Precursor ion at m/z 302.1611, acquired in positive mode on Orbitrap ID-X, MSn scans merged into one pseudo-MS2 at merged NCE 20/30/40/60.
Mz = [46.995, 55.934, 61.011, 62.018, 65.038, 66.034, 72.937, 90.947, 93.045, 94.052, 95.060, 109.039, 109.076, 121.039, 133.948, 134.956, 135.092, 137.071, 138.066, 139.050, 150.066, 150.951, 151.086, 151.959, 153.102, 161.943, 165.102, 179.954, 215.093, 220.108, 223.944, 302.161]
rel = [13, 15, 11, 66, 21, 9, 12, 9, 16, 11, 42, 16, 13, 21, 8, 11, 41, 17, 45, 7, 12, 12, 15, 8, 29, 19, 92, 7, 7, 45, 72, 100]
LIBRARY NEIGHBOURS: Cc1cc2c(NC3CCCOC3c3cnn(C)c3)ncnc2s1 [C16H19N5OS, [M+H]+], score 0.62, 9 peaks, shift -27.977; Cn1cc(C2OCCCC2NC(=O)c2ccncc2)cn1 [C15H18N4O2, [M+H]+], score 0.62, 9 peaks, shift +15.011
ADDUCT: [M+H]+
NEUTRAL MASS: 301.1539
CANDIDATE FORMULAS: C15H19N5O2 (-0.2 ppm), C15H27NOS2 (+1.4 ppm), C9H25Cl2N7 (-3.4 ppm), C14H23NO6 (+4.3 ppm); 12 CHNOPSFCl formulas within 5 ppm
FORMULA: C15H19N5O2
SMILES: Cc1nnccc1C(=O)NCC1(c2cnn(C)c2)CCCO1
